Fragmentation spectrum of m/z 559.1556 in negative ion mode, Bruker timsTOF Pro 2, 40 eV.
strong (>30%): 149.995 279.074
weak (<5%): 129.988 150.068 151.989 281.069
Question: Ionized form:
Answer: [2M-H]-
Question: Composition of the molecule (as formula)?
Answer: C9H14F2N4O2S
Question: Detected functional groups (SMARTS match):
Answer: alcohol; urea
Question: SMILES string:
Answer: CC(C)C(O)CNC(=O)Nc1nnc(C(F)F)s1
